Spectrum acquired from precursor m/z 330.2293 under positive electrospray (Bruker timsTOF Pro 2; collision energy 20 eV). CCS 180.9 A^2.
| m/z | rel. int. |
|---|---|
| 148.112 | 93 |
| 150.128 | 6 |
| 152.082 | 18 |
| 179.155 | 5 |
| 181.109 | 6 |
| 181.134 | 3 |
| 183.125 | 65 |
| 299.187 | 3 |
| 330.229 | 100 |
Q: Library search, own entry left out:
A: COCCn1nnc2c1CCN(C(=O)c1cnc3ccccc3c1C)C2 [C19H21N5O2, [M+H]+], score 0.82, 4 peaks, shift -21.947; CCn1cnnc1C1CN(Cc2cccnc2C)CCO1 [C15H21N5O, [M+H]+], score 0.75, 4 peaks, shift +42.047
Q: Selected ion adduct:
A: [M+H]+
Q: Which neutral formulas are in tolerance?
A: C18H27N5O (+1.4 ppm), C18H35NS2 (+2.8 ppm), C15H31N5OS (-8.8 ppm); 11 CHNOPSFCl formulas within 10 ppm
Q: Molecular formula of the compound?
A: C18H27N5O
Q: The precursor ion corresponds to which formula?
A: C18H28N5O+
Q: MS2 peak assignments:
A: 183.125 C8H15N4O+, 152.082 C7H10N3O+, 148.112 C10H14N+
Q: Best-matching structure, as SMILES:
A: c1(CN(C)CC2OCCC2c2ncn[nH]2)ccc(C(C)C)nc1C
